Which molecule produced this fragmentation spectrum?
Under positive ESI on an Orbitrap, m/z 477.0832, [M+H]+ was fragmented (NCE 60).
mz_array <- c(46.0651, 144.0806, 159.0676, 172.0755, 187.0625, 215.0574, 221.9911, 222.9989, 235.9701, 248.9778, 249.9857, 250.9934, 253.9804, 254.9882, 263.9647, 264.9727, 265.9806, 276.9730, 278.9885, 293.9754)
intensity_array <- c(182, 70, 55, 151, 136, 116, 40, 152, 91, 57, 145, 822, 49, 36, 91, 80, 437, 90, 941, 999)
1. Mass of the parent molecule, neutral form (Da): 476.0769
2. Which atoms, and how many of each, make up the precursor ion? C22H26BrN2O3S+
3. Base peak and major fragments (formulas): 293.9754 C12H9BrNO3+; 265.9806 C11H9BrNO2+; 263.9647 C11H7BrNO2+; 249.9857 C11H9BrNO+; 46.0651 C2H8N+
4. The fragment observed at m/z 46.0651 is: C2H8N+
5. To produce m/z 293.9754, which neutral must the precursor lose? C10H17NS
6. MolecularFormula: C22H25BrN2O3S
7. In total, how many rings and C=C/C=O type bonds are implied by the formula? 11
8. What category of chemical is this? Organoheterocyclic compounds > Indoles and derivatives > Indolecarboxylic acids and derivatives
9. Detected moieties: ester, phenol, tertiary amine, thioether, benzene ring, indole, aryl bromide
10. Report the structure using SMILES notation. c1(CN(C)C)c(O)c(Br)cc2c1c(C(=O)OCC)c(CSc1ccccc1)n2C
11. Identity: Arbidol
